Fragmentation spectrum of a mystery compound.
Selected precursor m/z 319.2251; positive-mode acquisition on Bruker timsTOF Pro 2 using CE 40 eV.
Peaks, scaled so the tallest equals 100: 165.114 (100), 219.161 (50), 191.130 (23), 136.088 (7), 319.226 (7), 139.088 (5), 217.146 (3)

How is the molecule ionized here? [M+H]+. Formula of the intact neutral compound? C16H26N6O. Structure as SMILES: Cc1cc(N(C)C)nc(N2CCC(N3CCN(C)C3=O)CC2)n1.
